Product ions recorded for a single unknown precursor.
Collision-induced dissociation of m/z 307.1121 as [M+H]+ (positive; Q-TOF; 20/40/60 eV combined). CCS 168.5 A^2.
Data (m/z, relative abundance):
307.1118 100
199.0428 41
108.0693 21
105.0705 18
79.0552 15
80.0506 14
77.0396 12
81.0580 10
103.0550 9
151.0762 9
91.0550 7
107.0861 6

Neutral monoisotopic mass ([M+H]+): 307.1121 - 1.0073 = 306.1048 Da
Taking C15H18N2O3S from the 54 candidates at 10 ppm (+3.3 ppm error, RDBE 8).
Can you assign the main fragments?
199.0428 C9H11O3S+, loss of C6H8N2
108.0693 C6H8N2+, loss of C9H11O3S
105.0705 C8H9+, loss of C7H10N2O3S
80.0506 C5H6N+, loss of C10H13NO3S
79.0552 C6H7+, loss of C9H12N2O3S
Best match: 5-ethyl-2-methoxy-N-(6-methylpyridin-2-yl)benzene-1-sulfonamide (C15H18N2O3S), SMILES CCc1ccc(OC)c(S(=O)(=O)Nc2cccc(C)n2)c1
